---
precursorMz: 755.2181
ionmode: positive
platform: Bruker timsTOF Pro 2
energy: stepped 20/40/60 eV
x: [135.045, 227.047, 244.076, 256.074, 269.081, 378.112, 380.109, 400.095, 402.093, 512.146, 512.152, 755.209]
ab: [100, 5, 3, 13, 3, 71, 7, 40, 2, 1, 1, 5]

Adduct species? [2M+H]+. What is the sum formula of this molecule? C17H19N3O5S. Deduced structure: CNS(=O)(=O)c1cccc(CNC(=O)NCc2ccc3c(c2)OCO3)c1. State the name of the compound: 3-[(1,3-dioxaindan-5-yl)methyl]-1-{[3-(methylsulfamoyl)phenyl]methyl}urea.
